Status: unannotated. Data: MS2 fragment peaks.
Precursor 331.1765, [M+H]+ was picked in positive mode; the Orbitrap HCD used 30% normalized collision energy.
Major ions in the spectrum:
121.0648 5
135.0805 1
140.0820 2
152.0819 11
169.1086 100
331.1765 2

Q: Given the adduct [M+H]+, what is the neutral mass? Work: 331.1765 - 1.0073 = 330.1692 Da.
With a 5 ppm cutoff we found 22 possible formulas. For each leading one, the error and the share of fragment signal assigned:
C17H22N4O3 +0.1 ppm, 100%
C10H22N10OS -2.0 ppm, 100%
C12H23ClN8O +2.7 ppm, 100%
Equal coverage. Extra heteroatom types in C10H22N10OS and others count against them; C17H22N4O3 stands (+0.1 ppm, RDBE 9).
Breaking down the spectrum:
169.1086 C7H13N4O+, loss of C10H10O2
152.0819 C7H10N3O+, loss of C10H13NO2
121.0648 C8H9O+, loss of C9H14N4O2
The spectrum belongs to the C17H22N4O3 compound COc1ccccc1CCC(=O)NCc1nnc2n1CCOCC2.
